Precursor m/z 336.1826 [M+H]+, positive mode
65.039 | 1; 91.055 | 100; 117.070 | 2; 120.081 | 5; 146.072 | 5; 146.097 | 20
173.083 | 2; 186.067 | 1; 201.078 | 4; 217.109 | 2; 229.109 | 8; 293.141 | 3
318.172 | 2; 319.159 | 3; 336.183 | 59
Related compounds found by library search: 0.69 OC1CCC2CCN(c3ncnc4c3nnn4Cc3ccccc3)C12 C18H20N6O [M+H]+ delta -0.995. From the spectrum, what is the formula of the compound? C19H21N5O. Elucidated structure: c1cccc(CN2CCC2C(=O)NCCNc2ncccc2C#N)c1. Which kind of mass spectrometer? Bruker timsTOF Pro 2. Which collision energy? 20/40/60 eV combined. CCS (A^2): 178.3.
